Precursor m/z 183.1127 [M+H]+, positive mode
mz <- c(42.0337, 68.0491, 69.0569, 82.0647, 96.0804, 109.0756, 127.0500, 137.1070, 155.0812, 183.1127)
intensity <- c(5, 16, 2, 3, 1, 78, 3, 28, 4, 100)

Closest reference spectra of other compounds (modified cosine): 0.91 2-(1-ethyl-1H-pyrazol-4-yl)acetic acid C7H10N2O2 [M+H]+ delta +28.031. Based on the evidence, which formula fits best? C9H14N2O2. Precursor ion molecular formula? C9H15N2O2+. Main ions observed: 155.0812 C7H11N2O2+, 137.1070 C8H13N2+, 109.0756 C6H9N2+. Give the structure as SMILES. CCn1nc(C)c(CC(=O)O)c1C. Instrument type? Orbitrap ID-X. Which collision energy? merged NCE 20/45/60.
